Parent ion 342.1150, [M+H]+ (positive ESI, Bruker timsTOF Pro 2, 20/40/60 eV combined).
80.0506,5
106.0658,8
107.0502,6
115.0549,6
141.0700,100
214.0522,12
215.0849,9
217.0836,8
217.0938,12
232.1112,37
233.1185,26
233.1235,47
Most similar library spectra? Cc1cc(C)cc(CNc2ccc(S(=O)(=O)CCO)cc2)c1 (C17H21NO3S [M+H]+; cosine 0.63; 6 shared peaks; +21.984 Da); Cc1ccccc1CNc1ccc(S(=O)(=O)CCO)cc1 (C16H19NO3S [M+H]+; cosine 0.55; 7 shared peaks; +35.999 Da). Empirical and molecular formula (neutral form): C19H19NO3S. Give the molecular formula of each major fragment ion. 232.1112 C17H14N+, 214.0522 C9H12NO3S+, 141.0700 C11H9+. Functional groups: sulfone, alcohol, aniline nitrogen, benzene ring. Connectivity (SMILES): O=S(=O)(CCO)c1ccc(NCc2ccc3ccccc3c2)cc1. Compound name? 2-(4-{[(naphthalen-2-yl)methyl]amino}benzenesulfonyl)ethan-1-ol.
